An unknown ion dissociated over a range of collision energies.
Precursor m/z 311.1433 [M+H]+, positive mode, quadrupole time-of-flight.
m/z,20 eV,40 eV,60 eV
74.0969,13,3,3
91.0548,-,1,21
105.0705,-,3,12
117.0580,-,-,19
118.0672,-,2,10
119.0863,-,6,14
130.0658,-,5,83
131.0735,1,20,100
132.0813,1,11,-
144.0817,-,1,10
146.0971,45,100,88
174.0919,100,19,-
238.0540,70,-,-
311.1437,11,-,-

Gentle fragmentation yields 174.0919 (C11H12NO+) as the main ion, while stronger fragmentation makes 131.0735 (C9H9N+) the main ion.
- Which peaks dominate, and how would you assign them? 238.0540 C11H12NO3S+, 174.0919 C11H12NO+, 146.0971 C10H12N+, 144.0817 C10H10N+, 132.0813 C9H10N+, 131.0735 C9H9N+, 130.0658 C9H8N+, 119.0863 C9H11+
- Empirical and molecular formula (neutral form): C15H22N2O3S
- Structure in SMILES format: CCN(CC)S(=O)(=O)CC(=O)N1CCc2ccc(C)cc21
- Which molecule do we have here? N,N-diethyl-2-(6-methyl-2,3-dihydro-1H-indol-1-yl)-2-oxoethane-1-sulfonamide
